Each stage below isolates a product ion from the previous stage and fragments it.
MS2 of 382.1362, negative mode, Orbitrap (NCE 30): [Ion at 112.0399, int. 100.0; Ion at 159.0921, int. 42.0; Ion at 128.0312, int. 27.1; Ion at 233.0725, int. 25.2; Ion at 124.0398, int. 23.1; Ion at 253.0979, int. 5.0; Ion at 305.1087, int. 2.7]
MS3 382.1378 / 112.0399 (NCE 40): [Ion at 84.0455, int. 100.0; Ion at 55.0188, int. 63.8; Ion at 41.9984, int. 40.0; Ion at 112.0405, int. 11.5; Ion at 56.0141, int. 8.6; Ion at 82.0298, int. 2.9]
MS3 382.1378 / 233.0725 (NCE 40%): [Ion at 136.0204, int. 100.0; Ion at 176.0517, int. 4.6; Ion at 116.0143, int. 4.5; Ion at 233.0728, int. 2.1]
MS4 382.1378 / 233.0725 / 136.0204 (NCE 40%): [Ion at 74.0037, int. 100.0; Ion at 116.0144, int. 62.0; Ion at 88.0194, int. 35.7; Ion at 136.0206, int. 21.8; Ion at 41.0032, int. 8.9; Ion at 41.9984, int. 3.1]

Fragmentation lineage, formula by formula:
C21H18F2N3O2-, minus C16H12F2N2 gives C5H6NO2-
- What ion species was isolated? [M-H]-
- What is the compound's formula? C21H19F2N3O2
- Output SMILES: CN(Cc1cc2ccccc2[nH]1)C(=O)C1CC(=O)N(c2c(F)cccc2F)C1
